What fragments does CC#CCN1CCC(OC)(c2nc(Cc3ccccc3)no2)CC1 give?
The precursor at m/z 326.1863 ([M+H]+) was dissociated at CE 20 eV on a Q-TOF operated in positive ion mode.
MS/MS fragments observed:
91.055 64 C7H7+
134.098 55 C9H12N+
166.124 279 C10H16NO+
213.104 163 C13H13N2O+
294.161 906 C18H20N3O+
326.187 999 C19H24N3O2+
